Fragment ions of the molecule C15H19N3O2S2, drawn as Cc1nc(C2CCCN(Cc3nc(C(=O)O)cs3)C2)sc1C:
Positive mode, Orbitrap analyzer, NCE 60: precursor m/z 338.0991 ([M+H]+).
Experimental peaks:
DOMINANT (> 30 %): [140.052 [C7H10NS+]]
INTERMEDIATE (5–30 %): [209.111 [C11H17N2S+] / 166.068 [C9H12NS+] / 96.080 [C6H10N+]]
MINOR (≤ 5 %): [126.037 [C6H8NS+] / 87.026 / 82.065 [C5H8N+] / 70.065 [C4H8N+]]
